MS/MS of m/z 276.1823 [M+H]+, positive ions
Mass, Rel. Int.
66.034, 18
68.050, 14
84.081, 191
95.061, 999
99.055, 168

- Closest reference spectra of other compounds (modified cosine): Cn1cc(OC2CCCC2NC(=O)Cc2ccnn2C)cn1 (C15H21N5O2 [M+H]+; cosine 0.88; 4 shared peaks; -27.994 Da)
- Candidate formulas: C14H21N5O (+1.5 ppm), C11H22FN5O2 (-2.7 ppm), C12H26N3O2P (-4.5 ppm), C13H26ClN3O (-5.1 ppm), C9H21F4N5 (+6.2 ppm); 7 CHNOPSFCl formulas within 10 ppm
- What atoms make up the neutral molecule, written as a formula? C14H21N5O
- Precursor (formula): C14H22N5O+
- Top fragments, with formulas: 99.055 C4H7N2O+, 95.061 C5H7N2+, 84.081 C5H10N+
- Unsaturation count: 7
- Annotation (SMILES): Cc1n[nH]cc1CNC1CCCC1Oc1cnn(C)c1
- Which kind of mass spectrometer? Bruker timsTOF Pro 2
- CE: 60 eV
- CCS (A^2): 169.7
